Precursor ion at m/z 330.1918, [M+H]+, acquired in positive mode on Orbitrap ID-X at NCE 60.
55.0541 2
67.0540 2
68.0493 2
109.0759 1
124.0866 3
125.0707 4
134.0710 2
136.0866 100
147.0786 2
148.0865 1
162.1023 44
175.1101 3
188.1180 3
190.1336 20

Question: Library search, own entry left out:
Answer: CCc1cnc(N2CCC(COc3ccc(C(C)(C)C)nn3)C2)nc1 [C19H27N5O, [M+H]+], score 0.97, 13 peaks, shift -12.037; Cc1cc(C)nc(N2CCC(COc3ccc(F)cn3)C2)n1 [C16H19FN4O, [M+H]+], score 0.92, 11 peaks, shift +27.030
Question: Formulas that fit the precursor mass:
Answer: C12H24ClN9 (+0.6 ppm), C12H23F4N5O (+2.0 ppm), C17H23N5O2 (-2.0 ppm), C11H29Cl2N7 (-4.9 ppm); 14 CHNOPSFCl formulas within 5 ppm
Question: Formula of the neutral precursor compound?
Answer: C17H23N5O2
Question: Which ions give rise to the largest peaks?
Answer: 190.1336 C11H16N3+, 188.1180 C11H14N3+, 162.1023 C9H12N3+, 136.0866 C7H10N3+, 125.0707 C6H9N2O+
Question: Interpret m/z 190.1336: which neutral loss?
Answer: C6H8N2O2
Question: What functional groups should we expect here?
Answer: imide, urea, piperidine, pyrimidine
Question: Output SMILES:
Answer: CCc1cnc(N2CCC(N3CC(=O)N(C4CC4)C3=O)CC2)nc1
